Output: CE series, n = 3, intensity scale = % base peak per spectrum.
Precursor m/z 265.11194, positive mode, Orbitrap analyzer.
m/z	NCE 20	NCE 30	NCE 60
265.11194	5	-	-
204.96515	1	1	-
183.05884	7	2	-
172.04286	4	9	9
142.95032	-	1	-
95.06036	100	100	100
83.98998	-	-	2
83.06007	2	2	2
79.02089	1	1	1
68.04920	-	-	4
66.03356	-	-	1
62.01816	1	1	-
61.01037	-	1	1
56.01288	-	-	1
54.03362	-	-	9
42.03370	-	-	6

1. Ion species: [M+H]+
2. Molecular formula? C12H16N4OS
3. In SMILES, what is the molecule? O=C(NCc1cnn(C)c1)c1csc(C(C)C)n1
